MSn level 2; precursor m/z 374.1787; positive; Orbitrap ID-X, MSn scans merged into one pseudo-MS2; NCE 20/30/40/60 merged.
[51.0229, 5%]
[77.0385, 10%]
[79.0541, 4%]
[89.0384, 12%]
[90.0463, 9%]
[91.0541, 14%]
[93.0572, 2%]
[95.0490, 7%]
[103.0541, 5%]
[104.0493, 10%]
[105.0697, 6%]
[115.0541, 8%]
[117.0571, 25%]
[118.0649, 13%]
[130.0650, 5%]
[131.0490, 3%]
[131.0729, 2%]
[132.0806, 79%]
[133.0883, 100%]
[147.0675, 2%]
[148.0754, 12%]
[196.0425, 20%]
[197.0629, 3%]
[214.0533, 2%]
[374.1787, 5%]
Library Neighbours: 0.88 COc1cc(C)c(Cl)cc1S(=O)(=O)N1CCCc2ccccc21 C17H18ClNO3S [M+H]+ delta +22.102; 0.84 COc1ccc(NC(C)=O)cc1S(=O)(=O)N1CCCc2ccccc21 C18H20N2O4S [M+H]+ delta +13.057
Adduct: [M+H]+
Neutral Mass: 373.1712
Formula: C21H27NO3S
Precursor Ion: C21H28NO3S+
Fragments: 196.0425 C9H10NO2S+; 133.0883 C9H11N+; 132.0806 C9H10N+; 118.0649 C8H8N+; 117.0571 C8H7N+; 104.0493 C7H6N+; 91.0541 C7H7+; 89.0384 C7H5+
Name: 2-(3,4-dihydro-1(2H)-quinolinylsulfonyl)-4-isopropyl-5-methylphenyl ethyl ether
Smiles: CCOc1cc(C)c(C(C)C)cc1S(=O)(=O)N1CCCc2ccccc21
